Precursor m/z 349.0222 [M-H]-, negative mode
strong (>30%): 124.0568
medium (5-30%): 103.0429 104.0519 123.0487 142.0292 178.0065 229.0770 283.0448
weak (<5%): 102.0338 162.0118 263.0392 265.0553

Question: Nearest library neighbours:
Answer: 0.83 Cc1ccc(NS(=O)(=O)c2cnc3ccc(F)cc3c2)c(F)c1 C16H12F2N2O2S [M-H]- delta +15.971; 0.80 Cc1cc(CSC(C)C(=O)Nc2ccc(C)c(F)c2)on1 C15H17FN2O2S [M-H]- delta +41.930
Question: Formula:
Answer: C16H12ClFN2O2S
Question: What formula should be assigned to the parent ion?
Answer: C16H11ClFN2O2S-
Question: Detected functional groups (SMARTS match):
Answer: aniline nitrogen; sulfonamide; benzene ring; pyridine; aryl fluoride; aryl chloride
Question: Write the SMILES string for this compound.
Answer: c1(S(=O)(=O)Nc2ccc(C)cc2F)ccc(Cl)c2ncccc12
Question: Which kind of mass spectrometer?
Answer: Bruker timsTOF Pro 2
Question: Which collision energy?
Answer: 60 eV
Question: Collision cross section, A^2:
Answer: 174.4
